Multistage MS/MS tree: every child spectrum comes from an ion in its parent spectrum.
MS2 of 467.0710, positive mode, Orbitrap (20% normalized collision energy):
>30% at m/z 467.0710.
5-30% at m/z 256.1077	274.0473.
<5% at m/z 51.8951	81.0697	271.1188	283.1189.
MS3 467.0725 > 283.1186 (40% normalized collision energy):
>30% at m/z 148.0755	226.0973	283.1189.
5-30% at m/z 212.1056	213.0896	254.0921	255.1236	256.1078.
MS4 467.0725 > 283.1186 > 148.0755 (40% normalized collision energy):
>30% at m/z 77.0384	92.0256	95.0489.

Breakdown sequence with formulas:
C22H20BrN4O3+ -(C7H5BrO)-> C15H15N4O2+
Adduct	[M+H]+
Formula	C22H19BrN4O3
Smiles	COc1cccc(-n2nc3c(=O)n(CC(=O)c4ccc(Br)cc4)nc(C)c3c2C)c1
